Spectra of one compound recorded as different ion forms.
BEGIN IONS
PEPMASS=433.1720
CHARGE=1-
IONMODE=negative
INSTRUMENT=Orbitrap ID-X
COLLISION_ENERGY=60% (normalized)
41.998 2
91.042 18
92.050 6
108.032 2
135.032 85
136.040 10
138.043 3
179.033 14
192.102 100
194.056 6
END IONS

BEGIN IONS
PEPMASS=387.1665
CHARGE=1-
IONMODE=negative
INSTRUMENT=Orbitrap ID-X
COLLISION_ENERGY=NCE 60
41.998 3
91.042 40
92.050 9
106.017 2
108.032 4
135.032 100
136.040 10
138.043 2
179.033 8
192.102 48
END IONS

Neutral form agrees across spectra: 388.1738 from 433.1720 as [M+HCOO]-, 388.1738 from 387.1665 as [M-H]-.
Candidate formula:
C19H24N4O5
Which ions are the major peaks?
from the [M-H]- precursor, 192.102 C11H14NO2-, 179.033 C7H5N3O3-, 136.040 C7H6NO2-, 92.050 C6H6N-, 91.042 C6H5N-
2D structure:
CCCCOC(=O)c1ccc(NC(=O)CNC(=O)c2cn(C)nc2OC)cc1
